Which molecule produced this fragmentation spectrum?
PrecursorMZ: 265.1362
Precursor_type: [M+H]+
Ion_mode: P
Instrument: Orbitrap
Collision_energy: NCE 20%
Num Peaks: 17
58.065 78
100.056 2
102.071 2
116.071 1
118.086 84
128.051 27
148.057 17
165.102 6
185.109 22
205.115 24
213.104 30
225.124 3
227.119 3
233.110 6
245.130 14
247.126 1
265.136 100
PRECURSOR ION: C11H19F2N2O3+
FORMULA: C11H18F2N2O3
SMILES: CCC(NC(=O)C1CCNCC1(F)F)C(=O)OC
